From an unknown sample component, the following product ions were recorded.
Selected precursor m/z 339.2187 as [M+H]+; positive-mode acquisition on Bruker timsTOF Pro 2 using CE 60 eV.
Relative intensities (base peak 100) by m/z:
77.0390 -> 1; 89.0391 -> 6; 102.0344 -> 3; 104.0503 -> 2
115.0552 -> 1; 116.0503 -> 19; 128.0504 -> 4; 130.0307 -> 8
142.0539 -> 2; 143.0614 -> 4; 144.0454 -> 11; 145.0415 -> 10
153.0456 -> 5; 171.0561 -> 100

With [M+H]+ as the ion type, we get M = 339.2187 - 1.0073 = 338.2114.
A 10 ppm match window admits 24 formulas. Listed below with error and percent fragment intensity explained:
C12H28ClFN8 +1.4 ppm, 74%
C20H26N4O +2.3 ppm, 95%
C10H24F2N10O +3.4 ppm, 57%
C12H30N6O3S +4.2 ppm, 58%
C15H26F4N4 +6.1 ppm, 57%
In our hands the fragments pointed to C20H26N4O: +2.3 ppm, RDBE 10.
Reading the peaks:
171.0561 C10H7N2O+, loss of C10H20N2
153.0456 C10H5N2+, loss of C10H22N2O
144.0454 C9H6NO+, loss of C11H21N3
143.0614 C9H7N2+, loss of C11H20N2O
130.0307 C8H4NO+, loss of C12H23N3
116.0503 C8H6N+, loss of C12H21N3O
89.0391 C7H5+, loss of C13H22N4O
Record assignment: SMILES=O=C(c1ccccc1-n1cccn1)N1CCCC(N2CCCCC2)C1; formula=C20H26N4O
